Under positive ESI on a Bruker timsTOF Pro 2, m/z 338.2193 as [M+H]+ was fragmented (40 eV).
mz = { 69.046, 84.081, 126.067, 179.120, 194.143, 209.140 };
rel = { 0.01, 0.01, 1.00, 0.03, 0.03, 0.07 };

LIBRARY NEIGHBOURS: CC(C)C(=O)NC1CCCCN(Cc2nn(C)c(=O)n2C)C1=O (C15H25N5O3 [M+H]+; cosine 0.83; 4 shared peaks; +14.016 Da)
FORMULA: C16H27N5O3
SMILES: Cn1nc(CN2CCCCC(NC(=O)C(C)(C)C)C2=O)n(C)c1=O
NAME: N-{1-[(1,4-dimethyl-5-oxo-4,5-dihydro-1H-1,2,4-triazol-3-yl)methyl]-2-oxoazepan-3-yl}-2,2-dimethylpropanamide
